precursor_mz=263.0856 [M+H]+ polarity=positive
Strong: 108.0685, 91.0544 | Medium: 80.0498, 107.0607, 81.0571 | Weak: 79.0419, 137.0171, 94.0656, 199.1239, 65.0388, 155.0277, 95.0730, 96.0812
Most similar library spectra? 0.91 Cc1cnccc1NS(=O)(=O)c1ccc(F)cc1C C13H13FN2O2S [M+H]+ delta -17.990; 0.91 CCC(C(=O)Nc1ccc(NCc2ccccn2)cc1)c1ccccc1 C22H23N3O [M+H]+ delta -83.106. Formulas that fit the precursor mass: C13H14N2O2S (+2.8 ppm), C8H14F4N2OS (+7.7 ppm), C6H14F3N4O2P (-8.9 ppm); 32 CHNOPSFCl formulas within 10 ppm. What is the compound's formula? C13H14N2O2S. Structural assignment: Cc1ccncc1NS(=O)(=O)Cc1ccccc1. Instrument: Bruker timsTOF Pro 2. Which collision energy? 40 eV. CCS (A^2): 155.9.
